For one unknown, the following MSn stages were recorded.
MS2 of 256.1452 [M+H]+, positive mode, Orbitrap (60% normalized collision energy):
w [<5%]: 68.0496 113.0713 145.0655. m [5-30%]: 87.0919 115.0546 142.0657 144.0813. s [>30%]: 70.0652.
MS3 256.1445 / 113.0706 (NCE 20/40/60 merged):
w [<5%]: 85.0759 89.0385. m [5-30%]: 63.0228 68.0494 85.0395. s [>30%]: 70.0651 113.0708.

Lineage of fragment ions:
C15H18N3O+, minus C10H9N gives C5H9N2O+
FORMULA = C15H17N3O
SMILES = O=C(Nc1cccc2ccccc12)NC1CCNC1
